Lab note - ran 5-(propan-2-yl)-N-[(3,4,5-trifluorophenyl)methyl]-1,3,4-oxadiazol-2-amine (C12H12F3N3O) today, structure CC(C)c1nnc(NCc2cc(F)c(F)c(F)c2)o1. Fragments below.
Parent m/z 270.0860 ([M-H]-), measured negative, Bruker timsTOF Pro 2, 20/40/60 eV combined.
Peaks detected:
111.005:50[C6HF2-] 125.060:95 131.012:60[C6H2F3-] 156.007:34 181.022:16 185.033:100 250.080:20[C12H10F2N3O-] 270.086:33[C12H11F3N3O-]
